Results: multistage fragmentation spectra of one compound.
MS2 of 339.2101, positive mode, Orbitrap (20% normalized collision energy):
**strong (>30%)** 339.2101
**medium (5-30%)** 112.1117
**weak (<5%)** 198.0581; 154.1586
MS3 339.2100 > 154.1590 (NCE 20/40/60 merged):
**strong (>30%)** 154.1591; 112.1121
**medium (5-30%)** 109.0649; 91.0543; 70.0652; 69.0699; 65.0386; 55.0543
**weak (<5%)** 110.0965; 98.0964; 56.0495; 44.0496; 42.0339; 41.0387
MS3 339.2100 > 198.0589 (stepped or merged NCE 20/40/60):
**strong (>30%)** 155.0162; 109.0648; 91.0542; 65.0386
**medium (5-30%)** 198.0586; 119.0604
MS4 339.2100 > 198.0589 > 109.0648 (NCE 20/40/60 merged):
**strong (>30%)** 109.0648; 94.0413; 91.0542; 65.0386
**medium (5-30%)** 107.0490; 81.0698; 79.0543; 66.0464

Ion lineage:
C18H31N2O2S+ -(C8H11NO2S)-> C10H20N+
C18H31N2O2S+ -(C9H19N)-> C9H12NO2S+
Adduct: [M+H]+. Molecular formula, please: C18H30N2O2S. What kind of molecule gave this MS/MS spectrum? Benzenoids > Benzene and substituted derivatives > Benzenesulfonamides. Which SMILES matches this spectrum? Cc1cccc(S(=O)(=O)N(C)C(C)CCN2CCC(C)CC2)c1.
